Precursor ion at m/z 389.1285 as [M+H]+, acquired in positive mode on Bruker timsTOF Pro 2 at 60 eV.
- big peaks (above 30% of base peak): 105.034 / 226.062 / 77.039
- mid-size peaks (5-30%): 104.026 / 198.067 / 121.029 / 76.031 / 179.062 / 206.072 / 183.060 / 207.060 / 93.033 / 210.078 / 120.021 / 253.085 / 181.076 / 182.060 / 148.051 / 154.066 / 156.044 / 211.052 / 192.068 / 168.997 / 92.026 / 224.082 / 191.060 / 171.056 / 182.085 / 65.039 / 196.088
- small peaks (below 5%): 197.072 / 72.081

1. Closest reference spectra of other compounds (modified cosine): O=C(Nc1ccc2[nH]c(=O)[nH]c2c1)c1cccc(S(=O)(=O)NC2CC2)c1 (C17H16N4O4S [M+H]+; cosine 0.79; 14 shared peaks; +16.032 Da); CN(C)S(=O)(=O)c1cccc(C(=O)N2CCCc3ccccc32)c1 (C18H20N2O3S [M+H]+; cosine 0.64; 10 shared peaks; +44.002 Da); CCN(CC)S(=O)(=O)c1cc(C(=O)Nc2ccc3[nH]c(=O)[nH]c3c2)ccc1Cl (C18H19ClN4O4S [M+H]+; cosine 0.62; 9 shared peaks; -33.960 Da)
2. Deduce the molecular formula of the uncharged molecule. C18H20N4O4S
3. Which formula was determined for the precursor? C18H21N4O4S+
4. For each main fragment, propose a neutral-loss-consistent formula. 207.060 C10H11N2OS+; 206.072 C13H8N3+; 183.060 C8H11N2OS+; 168.997 C7H5O3S+; 148.051 C7H6N3O+; 105.034 C7H5O+; 77.039 C6H5+; 76.031 C6H4+
5. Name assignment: 3-(diethylsulfamoyl)-N-(2-oxo-2,3-dihydro-1H-1,3-benzodiazol-5-yl)benzamide
6. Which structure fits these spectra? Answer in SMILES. c12cc(NC(=O)c3cccc(S(=O)(=O)N(CC)CC)c3)ccc1[nH]c(=O)[nH]2
